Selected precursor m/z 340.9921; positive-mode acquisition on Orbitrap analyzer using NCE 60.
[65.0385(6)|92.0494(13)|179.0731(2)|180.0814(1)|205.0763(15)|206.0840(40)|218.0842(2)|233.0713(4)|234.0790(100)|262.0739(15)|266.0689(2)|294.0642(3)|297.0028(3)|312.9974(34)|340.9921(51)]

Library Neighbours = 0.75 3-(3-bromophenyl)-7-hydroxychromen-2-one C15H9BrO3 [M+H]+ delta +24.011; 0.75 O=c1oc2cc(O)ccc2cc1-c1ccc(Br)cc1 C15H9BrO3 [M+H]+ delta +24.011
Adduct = [M+H]+
Formula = C16H9BrN2O2
Smiles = O=c1oc2ccc(Br)cc2cc1-c1nc2ccccc2[nH]1
